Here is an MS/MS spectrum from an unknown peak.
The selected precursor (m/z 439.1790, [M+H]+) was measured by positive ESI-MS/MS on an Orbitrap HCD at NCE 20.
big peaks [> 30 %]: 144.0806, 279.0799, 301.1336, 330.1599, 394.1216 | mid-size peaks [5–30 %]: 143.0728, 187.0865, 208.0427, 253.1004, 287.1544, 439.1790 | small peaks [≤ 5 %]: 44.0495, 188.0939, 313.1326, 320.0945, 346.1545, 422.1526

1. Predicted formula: C23H26N4O3S
2. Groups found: amide; sulfonamide; benzene ring; indole
3. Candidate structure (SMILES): CCn1c(C(=O)NCCc2c[nH]c3ccccc23)cc2cc(S(=O)(=O)N(C)C)ccc21
4. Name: 5-(DIMETHYLSULFAMOYL)-1-ETHYL-N-[2-(1H-INDOL-3-YL)ETHYL]-1H-INDOLE-2-CARBOXAMIDE
